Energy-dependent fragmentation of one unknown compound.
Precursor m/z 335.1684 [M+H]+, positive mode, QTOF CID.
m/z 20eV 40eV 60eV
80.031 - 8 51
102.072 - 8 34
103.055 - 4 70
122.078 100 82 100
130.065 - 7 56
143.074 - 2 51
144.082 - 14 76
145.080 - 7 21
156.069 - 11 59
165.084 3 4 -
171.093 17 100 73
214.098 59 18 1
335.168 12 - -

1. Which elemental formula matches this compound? C17H20F2N4O
2. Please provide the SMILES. N1(C(=O)NC(C)c2cccc(-n3cccn3)c2)CCCC1C(F)F
